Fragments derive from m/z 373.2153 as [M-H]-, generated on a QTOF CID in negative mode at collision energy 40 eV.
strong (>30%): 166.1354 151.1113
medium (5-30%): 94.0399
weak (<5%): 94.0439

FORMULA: C19H27FN6O
SMILES: c1(F)cccnc1N1CCC(NC(=O)Nc2cc(CCC(C)C)nn2C)C1
